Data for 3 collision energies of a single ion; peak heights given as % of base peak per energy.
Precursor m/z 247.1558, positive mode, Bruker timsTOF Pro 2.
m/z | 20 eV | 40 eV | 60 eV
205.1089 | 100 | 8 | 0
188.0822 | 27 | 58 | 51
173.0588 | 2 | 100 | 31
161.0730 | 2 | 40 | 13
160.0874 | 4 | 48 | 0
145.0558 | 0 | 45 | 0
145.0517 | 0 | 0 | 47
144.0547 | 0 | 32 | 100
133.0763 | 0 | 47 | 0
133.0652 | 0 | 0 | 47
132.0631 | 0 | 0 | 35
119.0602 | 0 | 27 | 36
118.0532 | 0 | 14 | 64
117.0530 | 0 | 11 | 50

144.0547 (C8H6N3+) becomes the base peak at high energy, while 205.1089 (C10H13N4O+) holds that role at low energy.
Which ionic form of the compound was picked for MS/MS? [M+H]+
What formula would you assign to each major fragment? 205.1089 C10H13N4O+, 188.0822 C10H10N3O+, 173.0588 C9H7N3O+, 160.0874 C9H10N3+, 144.0547 C8H6N3+
Provide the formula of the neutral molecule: C13H18N4O
Assigned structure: CC(C)Oc1cncc(-c2cnn(C)c2CN)c1
Putative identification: 1-{1-methyl-4-[5-(propan-2-yloxy)pyridin-3-yl]-1H-pyrazol-5-yl}methanamine
